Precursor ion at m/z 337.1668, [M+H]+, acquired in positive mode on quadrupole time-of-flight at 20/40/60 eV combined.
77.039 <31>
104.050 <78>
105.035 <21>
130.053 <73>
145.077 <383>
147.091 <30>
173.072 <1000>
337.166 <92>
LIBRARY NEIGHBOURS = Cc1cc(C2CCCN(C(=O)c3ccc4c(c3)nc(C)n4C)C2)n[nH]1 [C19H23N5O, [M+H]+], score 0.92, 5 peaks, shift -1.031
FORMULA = C19H20N4O2
PRECURSOR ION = C19H21N4O2+
FRAGMENTS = 173.072 C10H9N2O+, 147.091 C9H11N2+, 145.077 C9H9N2+, 130.053 C8H6N2+, 104.050 C7H6N+, 77.039 C6H5+
SMILES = Cc1nc2cc(C(=O)NCCNC(=O)c3ccccc3)ccc2n1C
NAME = N-{2-[(1,2-dimethyl-1H-1,3-benzodiazol-5-yl)formamido]ethyl}benzamide
